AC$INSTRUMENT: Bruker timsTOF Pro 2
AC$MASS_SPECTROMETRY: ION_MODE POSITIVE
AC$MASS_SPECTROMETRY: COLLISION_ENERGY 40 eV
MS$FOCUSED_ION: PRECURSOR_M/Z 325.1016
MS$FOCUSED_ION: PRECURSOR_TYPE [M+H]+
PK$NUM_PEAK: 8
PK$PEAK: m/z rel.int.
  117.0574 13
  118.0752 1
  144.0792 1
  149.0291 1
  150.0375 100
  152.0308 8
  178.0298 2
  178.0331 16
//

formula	C15H17FN2O3S
groups	amide, lactam, alcohol, thioether, benzene ring, pyrrolidine
smiles	O=C1CSc2ccccc2N1CC(=O)N1CC(F)CC1CO
